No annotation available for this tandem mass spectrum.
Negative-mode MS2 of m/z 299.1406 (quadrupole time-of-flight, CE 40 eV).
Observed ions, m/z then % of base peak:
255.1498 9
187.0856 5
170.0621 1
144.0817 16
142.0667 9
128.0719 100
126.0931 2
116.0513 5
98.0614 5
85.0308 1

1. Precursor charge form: [M-H]-
2. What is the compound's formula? C17H20N2O3
3. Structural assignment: CC1(C(=O)O)CCN(C(=O)CCc2c[nH]c3ccccc23)C1
